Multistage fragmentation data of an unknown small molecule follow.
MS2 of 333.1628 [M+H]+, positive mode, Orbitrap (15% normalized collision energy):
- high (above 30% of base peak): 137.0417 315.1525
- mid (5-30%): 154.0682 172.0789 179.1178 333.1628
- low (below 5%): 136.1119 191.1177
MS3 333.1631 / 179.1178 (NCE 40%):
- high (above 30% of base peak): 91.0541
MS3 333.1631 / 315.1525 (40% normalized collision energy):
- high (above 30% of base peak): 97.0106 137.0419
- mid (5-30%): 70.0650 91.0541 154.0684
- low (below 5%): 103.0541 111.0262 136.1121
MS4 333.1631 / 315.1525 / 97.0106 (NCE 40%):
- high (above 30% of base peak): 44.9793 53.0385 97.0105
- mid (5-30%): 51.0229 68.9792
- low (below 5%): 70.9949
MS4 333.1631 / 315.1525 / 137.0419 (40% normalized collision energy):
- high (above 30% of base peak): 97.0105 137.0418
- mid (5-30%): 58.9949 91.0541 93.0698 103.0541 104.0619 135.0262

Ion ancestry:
C18H25N2O2S+, minus C8H10OS gives C10H15N2O+
C18H25N2O2S+, minus H2O gives C18H23N2OS+, minus C13H18N2O gives C5H5S+
C18H25N2O2S+, minus H2O gives C18H23N2OS+, minus C10H14N2O gives C8H9S+
Formula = C18H24N2O2S
Smiles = CC(O)(CNC(=O)NCCCc1ccccc1)Cc1ccsc1
